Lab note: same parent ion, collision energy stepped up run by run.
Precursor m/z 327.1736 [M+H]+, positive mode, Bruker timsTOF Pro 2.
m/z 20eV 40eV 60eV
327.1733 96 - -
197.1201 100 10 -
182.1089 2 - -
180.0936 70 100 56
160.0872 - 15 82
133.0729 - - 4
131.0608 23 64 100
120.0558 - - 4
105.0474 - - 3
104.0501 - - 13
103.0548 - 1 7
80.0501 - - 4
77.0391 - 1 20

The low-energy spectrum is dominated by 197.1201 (C9H14FN4+), the high-energy spectrum by 131.0608 (C8H7N2+).
fragments	197.1201 C9H14FN4+; 180.0936 C9H11FN3+; 160.0872 C9H10N3+; 131.0608 C8H7N2+; 77.0391 C6H5+
formula	C17H19FN6
name	{[(2S,4S)-4-fluoro-1-(pyridazin-3-yl)pyrrolidin-2-yl]methyl}[(1H-indazol-7-yl)methyl]amine
smiles	FC1CC(CNCc2cccc3cn[nH]c23)N(c2cccnn2)C1
